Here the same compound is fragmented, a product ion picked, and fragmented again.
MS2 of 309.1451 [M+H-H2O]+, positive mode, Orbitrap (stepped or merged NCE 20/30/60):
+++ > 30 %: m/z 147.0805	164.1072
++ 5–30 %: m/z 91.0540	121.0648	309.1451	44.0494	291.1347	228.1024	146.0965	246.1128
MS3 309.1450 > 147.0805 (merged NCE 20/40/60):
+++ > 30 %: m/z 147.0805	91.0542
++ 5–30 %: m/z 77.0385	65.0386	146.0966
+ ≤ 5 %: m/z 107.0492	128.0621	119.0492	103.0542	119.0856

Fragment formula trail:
C15H21N2O5+ -(C5H10N2O4)-> C10H11O+
What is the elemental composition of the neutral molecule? C15H22N2O6. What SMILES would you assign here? CC(NC(=O)C(N)CC(O)C(=O)O)C(O)C12CC1CC=CC2=O.
